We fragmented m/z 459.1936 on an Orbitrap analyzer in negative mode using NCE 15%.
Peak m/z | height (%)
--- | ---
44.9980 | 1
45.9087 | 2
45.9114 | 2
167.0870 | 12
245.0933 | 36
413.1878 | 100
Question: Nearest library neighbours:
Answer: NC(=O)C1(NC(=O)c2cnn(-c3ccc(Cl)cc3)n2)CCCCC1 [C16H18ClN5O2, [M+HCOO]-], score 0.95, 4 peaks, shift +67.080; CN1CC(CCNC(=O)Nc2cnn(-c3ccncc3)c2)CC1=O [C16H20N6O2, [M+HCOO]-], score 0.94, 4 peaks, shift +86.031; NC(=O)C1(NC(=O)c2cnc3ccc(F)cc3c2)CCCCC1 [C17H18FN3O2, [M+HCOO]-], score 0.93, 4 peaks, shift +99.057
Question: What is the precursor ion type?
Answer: [M+HCOO]-
Question: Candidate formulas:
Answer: C19H26N8OS (+0.9 ppm), C10H26F4N8O5 (-2.0 ppm), C26H26N2O3 (+2.5 ppm); 57 CHNOPSFCl formulas within 5 ppm
Question: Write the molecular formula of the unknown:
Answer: C26H26N2O3
Question: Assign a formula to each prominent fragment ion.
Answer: 413.1878 C26H25N2O3-; 245.0933 C13H13N2O3-; 167.0870 C13H11-
Question: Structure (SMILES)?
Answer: O=C(NCC1CCCO1)c1cccc(NC(=O)C(c2ccccc2)c2ccccc2)c1
